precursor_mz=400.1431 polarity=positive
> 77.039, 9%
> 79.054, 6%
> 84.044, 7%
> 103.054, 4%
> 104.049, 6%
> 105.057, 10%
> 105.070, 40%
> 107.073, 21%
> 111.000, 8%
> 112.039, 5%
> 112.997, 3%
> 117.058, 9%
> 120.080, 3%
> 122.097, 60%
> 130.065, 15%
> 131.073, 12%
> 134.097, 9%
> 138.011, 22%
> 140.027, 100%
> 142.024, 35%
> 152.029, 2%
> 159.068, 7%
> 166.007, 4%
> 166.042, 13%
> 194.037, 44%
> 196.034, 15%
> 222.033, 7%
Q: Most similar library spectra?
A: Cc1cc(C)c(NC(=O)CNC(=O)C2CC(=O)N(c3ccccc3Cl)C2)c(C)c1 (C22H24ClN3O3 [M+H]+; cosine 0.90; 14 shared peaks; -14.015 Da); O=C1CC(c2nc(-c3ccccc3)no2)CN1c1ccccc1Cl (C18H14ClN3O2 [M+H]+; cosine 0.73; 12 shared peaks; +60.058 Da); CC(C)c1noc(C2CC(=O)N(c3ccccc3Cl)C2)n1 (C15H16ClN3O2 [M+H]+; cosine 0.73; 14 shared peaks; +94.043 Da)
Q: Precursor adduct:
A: [M+H]+
Q: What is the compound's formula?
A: C21H22ClN3O3
Q: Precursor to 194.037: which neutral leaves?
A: C11H14N2O2
Q: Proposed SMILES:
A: Cc1cccc(C)c1NC(=O)CNC(=O)C1CC(=O)N(c2ccc(Cl)cc2)C1
Q: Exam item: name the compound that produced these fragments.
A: 2-{[1-(4-chlorophenyl)-5-oxopyrrolidin-3-yl]formamido}-N-(2,6-dimethylphenyl)acetamide
Q: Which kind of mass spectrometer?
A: Bruker timsTOF Pro 2
Q: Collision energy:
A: 60 eV
Q: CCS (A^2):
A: 191.7
